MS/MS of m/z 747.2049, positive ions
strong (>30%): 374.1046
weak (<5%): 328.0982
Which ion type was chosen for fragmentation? [2M+H]+
Suggest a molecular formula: C19H19NO5S
Instrument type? Bruker timsTOF Pro 2
Which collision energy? 20 eV
Collision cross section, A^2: 259.1
